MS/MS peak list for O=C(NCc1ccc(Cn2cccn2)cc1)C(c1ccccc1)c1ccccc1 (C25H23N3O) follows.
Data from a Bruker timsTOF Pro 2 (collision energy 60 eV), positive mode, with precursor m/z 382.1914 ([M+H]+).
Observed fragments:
m/z intensità assegnazione
77.039 6 C6H5+
91.055 11 C7H7+
93.070 12 C7H9+
120.081 9 C8H10N+
152.063 37
165.071 34 C13H9+
166.078 18 C13H10+
167.086 100 C13H11+
CCS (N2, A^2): 189.6
